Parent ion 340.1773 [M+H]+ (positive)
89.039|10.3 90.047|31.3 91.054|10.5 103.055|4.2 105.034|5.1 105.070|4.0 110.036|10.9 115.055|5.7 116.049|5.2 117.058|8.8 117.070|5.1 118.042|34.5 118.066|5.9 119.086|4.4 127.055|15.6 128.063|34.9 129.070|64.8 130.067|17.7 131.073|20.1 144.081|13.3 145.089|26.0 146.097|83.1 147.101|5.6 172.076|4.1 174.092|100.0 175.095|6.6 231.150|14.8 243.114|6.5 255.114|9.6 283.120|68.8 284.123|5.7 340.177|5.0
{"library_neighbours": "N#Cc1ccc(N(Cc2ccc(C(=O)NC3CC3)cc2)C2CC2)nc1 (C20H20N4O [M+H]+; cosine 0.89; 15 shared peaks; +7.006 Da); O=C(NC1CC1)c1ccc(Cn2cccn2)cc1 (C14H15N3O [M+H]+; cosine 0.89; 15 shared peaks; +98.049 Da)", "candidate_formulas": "C12H27Cl2N7 (-1.4 ppm), C18H21N5O2 (+1.5 ppm), C15H22FN5O3 (-1.9 ppm), C11H26FN7S2 (+7.4 ppm), C15H22F5N3 (-9.9 ppm); 34 CHNOPSFCl formulas within 10 ppm", "formula": "C18H21N5O2", "smiles": "Cc1n[nH]nc1C(=O)N(Cc1ccc(C(=O)NC2CC2)cc1)C1CC1", "name": "N-cyclopropyl-N-{[4-(cyclopropylcarbamoyl)phenyl]methyl}-5-methyl-2H-1,2,3-triazole-4-carboxamide", "instrument": "Bruker timsTOF Pro 2", "collision_energy": "20/40/60 eV combined", "ccs": "191.7"}
